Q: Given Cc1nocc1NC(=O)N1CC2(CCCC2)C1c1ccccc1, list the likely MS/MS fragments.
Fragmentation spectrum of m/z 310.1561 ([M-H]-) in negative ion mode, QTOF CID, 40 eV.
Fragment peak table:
peak_mz: [83.026, 84.010, 95.026, 96.033, 109.005, 111.020, 116.049, 124.027]
y: [11, 9, 15, 49, 29, 100, 7, 41]
ann: ["C3H3N2O-", null, "C4H3N2O-", "C4H4N2O-", "C4HN2O2-", "C4H3N2O2-", "C8H6N-", "C5H4N2O2-"]
